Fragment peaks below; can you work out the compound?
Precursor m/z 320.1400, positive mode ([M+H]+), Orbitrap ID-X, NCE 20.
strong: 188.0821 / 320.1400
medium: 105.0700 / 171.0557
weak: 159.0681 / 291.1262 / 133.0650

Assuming [M+H]+, what neutral mass results? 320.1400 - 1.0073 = 319.1327 Da.
With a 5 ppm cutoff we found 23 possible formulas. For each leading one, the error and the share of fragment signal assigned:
C16H18FN3O3 -1.6 ppm, 98%
C19H17N3O2 +2.0 ppm, 100%
C9H15F2N9O2 +3.3 ppm, 100%
Tie-break: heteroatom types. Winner C19H17N3O2 (+2.0 ppm, RDBE 13); runner-up C9H15F2N9O2 needs more element kinds.
Annotated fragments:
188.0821 C10H10N3O+, loss of C9H8O
171.0557 C10H7N2O+, loss of C9H11NO
105.0700 C8H9+, loss of C11H9N3O2
The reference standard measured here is N'-((8-Hydroxy-2-quinolinyl)methylene)-3-phenylpropanohydrazide, C19H17N3O2, O=C(CCc1ccccc1)NN=Cc1ccc2cccc(O)c2n1.
